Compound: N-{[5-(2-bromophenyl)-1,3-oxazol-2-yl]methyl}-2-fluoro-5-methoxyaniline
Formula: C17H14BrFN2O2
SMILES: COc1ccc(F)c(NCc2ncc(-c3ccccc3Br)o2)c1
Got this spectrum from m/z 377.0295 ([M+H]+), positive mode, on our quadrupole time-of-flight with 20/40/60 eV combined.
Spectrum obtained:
strong (>30%): 102.0465 180.9650 235.9710
medium (5-30%): 182.9453 377.0302
weak (<5%): 101.0389 154.9497
Collision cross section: 179.4
